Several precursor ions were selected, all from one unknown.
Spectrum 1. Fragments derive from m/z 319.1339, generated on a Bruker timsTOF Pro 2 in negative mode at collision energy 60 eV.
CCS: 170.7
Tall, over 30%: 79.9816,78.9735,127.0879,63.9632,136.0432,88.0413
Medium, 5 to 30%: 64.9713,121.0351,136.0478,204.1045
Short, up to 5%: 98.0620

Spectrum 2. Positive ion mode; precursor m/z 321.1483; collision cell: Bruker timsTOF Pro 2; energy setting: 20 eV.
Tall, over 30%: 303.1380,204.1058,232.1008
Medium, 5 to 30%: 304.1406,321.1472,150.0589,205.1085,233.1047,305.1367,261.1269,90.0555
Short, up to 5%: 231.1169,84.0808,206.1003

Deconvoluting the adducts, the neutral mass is 320.1412 from 319.1339 as [M-H]-, 320.1410 from 321.1483 as [M+H]+.
1. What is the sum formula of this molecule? C13H24N2O5S
2. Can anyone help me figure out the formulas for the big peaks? from the [M-H]- precursor, 136.0432 C4H10NO2S-; 127.0879 C6H11N2O-; 79.9816 H2NO2S-; 78.9735 HNO2S-; 63.9632 O2S-
3. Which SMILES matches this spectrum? CCCCS(=O)(=O)N1CCC(C(=O)NCCC(=O)O)CC1
